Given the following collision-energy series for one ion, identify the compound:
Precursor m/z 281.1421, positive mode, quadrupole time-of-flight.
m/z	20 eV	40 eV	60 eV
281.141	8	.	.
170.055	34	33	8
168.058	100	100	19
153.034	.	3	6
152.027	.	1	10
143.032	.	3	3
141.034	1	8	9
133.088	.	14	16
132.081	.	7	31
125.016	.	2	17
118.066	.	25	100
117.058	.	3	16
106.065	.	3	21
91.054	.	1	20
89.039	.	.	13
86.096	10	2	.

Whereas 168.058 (C9H11ClN+) is the most intense fragment under gentle conditions, 118.066 (C8H8N+) prevails under harsh ones.
Ion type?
[M+H]+
Which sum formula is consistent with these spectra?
C15H21ClN2O
Tentative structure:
Cc1cc(Cl)ccc1NC(C)C(=O)NC1CCCC1
